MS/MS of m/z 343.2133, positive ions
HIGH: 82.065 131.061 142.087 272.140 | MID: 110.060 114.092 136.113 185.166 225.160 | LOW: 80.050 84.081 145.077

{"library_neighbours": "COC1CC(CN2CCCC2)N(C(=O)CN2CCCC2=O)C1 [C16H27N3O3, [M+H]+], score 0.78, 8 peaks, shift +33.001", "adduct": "[M+H]+", "neutral_mass": "342.2056", "formula": "C19H26N4O2", "fragments": "272.140 C15H18N3O2+, 225.160 C12H21N2O2+, 142.087 C7H12NO2+, 136.113 C9H14N+, 131.061 C8H7N2+, 114.092 C6H12NO+, 110.060 C6H8NO+, 82.065 C5H8N+", "neutral_losses": "C4H9N (pyrrolidine) to 272.140", "smiles": "COC1CC(CN2CCCC2)N(C(=O)Cn2ncc3ccccc32)C1", "name": "2-(1H-indazol-1-yl)-1-[(2S,4S)-4-methoxy-2-[(pyrrolidin-1-yl)methyl]pyrrolidin-1-yl]ethan-1-one", "instrument": "Bruker timsTOF Pro 2", "collision_energy": "40 eV", "ccs": "177.2"}
